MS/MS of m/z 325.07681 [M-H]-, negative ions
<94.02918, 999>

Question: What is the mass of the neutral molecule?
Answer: 326.0837
Question: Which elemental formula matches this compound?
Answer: C16H14N4O2S
Question: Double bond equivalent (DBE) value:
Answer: 12
Question: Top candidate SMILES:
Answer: O=C(c1cc(-c2cccs2)[nH]n1)N1CC(Oc2cccnc2)C1
Question: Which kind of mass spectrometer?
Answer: Orbitrap ID-X
Question: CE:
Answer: NCE 60
